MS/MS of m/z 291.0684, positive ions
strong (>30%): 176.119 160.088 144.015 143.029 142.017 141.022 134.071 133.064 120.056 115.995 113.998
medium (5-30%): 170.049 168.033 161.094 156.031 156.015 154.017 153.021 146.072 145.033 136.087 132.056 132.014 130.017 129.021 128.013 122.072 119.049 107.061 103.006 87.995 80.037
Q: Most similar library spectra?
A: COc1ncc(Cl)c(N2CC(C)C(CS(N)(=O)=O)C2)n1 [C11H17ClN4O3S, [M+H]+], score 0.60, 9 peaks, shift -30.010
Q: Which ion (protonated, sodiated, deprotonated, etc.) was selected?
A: [M+H]+
Q: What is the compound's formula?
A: C10H15ClN4O2S
Q: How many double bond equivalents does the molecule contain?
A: 5
Q: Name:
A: rac-[(3R,4R)-1-(5-chloropyrimidin-4-yl)-4-methylpyrrolidin-3-yl]methanesulfonamide
Q: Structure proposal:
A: CC1CN(c2ncncc2Cl)CC1CS(N)(=O)=O
Q: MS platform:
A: Bruker timsTOF Pro 2
Q: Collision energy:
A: 60 eV
Q: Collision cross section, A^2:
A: 160.4
